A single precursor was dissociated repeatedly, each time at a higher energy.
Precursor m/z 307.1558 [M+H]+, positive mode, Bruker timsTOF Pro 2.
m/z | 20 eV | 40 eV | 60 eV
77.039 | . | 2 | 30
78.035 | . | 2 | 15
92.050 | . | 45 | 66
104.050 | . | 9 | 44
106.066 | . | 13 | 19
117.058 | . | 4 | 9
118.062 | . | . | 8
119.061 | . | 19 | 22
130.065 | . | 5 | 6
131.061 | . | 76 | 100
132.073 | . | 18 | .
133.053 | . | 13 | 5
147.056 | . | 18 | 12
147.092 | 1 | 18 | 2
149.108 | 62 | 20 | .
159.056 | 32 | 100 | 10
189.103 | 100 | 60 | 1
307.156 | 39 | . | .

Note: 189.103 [C11H13N2O+] is the top peak at low CE, replaced by 131.061 [C8H7N2+] once the energy is high.
{"fragments": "189.103 C11H13N2O+, 159.056 C9H7N2O+, 149.108 C9H13N2+, 147.092 C9H11N2+, 147.056 C8H7N2O+, 131.061 C8H7N2+, 119.061 C7H7N2+, 104.050 C7H6N+", "formula": "C18H18N4O", "smiles": "O=C(Cn1cnc2ccccc21)N(Cc1ccccn1)C1CC1"}
